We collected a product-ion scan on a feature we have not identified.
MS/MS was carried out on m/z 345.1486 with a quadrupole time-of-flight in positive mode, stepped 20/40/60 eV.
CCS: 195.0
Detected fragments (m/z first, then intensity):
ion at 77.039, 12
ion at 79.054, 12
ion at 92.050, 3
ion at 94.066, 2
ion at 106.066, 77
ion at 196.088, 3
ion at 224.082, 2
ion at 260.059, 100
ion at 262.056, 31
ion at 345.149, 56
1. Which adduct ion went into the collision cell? [M+H]+
2. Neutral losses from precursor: C5H11N (piperidine) to 260.059
3. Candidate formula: C18H21ClN4O
4. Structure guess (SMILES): Cc1cncc(CNc2ncc(C(=O)N3CCCCC3)cc2Cl)c1
